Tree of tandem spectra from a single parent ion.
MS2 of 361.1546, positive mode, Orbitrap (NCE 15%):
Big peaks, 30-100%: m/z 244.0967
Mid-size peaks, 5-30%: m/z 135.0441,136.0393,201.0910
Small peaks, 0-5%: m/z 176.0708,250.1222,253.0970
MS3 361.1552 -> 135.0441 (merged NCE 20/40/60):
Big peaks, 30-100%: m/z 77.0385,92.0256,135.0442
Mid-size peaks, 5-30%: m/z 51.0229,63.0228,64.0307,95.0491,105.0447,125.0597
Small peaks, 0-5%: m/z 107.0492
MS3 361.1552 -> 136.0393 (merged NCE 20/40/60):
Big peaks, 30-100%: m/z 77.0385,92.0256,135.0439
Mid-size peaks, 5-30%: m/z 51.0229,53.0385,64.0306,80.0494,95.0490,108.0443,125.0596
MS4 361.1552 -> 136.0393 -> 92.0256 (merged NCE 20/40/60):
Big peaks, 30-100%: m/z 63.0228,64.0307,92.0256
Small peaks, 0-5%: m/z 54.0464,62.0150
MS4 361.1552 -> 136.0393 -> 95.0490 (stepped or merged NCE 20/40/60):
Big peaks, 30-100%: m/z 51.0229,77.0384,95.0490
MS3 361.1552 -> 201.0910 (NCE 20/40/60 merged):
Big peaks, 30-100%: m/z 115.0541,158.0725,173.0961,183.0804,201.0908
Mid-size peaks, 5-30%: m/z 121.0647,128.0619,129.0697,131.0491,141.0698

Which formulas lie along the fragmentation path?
C22H21N2O3+ -(C15H15NO)-> C7H6NO2+ -(CH2NO)-> C6H4O+
{"adduct": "[M+H]+", "formula": "C22H20N2O3", "smiles": "c1(OC)ccc(C(CNC(=O)c2ccco2)c2c[nH]c3ccccc23)cc1"}
